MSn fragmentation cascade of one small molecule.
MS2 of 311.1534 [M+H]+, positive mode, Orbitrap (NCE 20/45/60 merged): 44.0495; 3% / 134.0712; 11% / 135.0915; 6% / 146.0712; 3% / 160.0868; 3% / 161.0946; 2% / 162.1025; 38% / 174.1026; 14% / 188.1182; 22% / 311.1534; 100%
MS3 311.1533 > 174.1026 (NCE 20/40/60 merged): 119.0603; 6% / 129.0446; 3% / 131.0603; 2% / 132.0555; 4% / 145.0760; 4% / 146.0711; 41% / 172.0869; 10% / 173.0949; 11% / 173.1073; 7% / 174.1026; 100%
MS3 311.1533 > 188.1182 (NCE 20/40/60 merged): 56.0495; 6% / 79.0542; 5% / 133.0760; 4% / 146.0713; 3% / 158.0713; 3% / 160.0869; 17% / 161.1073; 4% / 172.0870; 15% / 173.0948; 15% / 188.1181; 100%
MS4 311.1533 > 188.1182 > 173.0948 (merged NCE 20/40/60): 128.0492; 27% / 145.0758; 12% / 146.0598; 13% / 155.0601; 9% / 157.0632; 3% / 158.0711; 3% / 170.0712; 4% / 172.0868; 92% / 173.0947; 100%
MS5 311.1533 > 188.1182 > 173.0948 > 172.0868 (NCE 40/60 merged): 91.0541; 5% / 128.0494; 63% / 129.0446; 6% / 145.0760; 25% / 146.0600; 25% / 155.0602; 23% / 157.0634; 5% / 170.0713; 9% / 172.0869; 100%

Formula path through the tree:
C14H23N4O2S+ -(C4H11NO2S)-> C10H12N3+
C14H23N4O2S+ -(C3H9NO2S)-> C11H14N3+ -(CH3)-> C10H11N3+ -(H)-> C10H10N3+
Formula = C14H22N4O2S
Smiles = CN(CC1CN(c2ncnc3c2CCCC3)C1)S(C)(=O)=O
